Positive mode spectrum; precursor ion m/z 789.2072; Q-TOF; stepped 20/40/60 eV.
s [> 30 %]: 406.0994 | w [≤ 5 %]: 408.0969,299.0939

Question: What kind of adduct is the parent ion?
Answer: [2M+Na]+
Question: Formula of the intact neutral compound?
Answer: C15H21N5O3S2
Question: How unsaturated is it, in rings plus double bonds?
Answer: 8
Question: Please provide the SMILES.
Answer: Cc1ncc(CCNC(=O)C2c3cnn(C)c3CCN2S(C)(=O)=O)s1
